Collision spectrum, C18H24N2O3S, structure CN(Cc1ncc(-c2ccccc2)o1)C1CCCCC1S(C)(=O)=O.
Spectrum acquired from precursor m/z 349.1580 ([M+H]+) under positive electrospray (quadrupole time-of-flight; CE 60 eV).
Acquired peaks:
{(77.0398,0.12) = C6H5+, (79.0554,0.02) = C6H7+, (81.0711,0.08) = C6H9+, (103.0550,1.00), (105.0342,0.17), (158.0612,0.03) = C10H8NO+}
